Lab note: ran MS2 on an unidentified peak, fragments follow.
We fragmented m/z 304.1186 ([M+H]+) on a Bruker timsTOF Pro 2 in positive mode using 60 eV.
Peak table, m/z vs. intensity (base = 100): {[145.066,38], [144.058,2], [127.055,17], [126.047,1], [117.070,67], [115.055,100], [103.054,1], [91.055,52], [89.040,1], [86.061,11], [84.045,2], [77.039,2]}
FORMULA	C16H17NO5
SMILES	CC(C(=O)N1CCOC(C(=O)O)C1)c1cc2ccccc2o1
NAME	4-[2-(1-benzofuran-2-yl)propanoyl]morpholine-2-carboxylic acid
